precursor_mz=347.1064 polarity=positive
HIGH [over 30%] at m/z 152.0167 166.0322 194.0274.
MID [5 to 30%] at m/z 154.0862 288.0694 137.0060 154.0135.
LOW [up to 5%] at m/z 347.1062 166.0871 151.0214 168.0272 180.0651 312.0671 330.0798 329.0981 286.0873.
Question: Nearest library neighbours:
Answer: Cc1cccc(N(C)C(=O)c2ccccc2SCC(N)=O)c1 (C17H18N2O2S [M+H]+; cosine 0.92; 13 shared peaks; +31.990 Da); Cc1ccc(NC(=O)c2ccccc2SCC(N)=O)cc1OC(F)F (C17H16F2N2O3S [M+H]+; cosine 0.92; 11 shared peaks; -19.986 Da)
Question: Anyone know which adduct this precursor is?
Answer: [M+H]+
Question: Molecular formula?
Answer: C17H18N2O4S
Question: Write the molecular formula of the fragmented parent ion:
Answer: C17H19N2O4S+
Question: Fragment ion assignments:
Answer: 194.0274 C9H8NO2S+, 166.0322 C8H8NOS+, 152.0167 C7H6NOS+
Question: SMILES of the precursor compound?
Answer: COc1cc(NC(=O)c2ccccc2SCC(N)=O)cc(OC)c1
Question: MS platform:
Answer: Bruker timsTOF Pro 2
Question: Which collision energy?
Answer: 20 eV
Question: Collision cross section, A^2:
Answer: 177.2
